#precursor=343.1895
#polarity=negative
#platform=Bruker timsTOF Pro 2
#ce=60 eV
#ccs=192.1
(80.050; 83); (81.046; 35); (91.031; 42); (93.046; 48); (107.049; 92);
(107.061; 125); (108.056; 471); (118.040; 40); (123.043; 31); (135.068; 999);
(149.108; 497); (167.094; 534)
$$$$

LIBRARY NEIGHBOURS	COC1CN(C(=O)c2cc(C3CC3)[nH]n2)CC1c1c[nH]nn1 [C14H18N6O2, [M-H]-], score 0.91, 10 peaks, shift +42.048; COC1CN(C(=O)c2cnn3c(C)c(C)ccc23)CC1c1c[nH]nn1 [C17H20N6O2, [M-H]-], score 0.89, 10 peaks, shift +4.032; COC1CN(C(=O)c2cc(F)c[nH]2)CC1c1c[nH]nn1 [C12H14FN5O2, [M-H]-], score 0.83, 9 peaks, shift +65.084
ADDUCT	[M-H]-
NEUTRAL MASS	344.1961
CANDIDATE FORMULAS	C11H30Cl2N8 (-0.8 ppm), C17H24N6O2 (+2.0 ppm), C9H29ClN10S (-5.3 ppm), C21H28O4 (-5.8 ppm); 39 CHNOPSFCl formulas within 10 ppm
FORMULA	C17H24N6O2
GROUPS	amide; methoxy; pyrrolidine; pyrazole
SMILES	C1C(OC)C(c2c[nH]nn2)CN1C(=O)c1cc(C2CCCCC2)n[nH]1
NAME	4-[(3S,4S)-1-(3-cyclohexyl-1H-pyrazole-5-carbonyl)-4-methoxypyrrolidin-3-yl]-1H-1,2,3-triazole
